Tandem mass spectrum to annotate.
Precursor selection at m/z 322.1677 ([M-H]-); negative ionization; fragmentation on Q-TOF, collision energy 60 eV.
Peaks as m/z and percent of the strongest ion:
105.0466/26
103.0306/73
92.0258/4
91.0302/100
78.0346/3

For [M-H]- the neutral molecule weighs 322.1677 + 1.0073 = 323.1750.
Mass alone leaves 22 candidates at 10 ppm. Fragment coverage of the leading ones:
C18H21N5O +1.1 ppm, 100%
C15H22FN5O2 -2.4 ppm, 100%
C16H26N3O2P -4.0 ppm, 100%
C17H26ClN3O -4.5 ppm, 100%
Result: C18H21N5O (+1.1 ppm, RDBE 11). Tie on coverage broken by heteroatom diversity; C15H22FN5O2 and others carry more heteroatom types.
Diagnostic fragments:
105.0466 C6H5N2-, loss of C12H15N3O
103.0306 C6H3N2-, loss of C12H17N3O
91.0302 C5H3N2-, loss of C13H17N3O
78.0346 C5H4N-, loss of C13H16N4O
Proposed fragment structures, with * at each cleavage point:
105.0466 *c1cc(C#N)cn1C
103.0306 *c1cc(C#N)cn1C
91.0302 *c1cc(C#N)cn1*
78.0346 *c1cccnc1
Record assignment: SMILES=CN1CCC(CNC(=O)c2cc(C#N)cn2C)C1c1cccnc1; formula=C18H21N5O
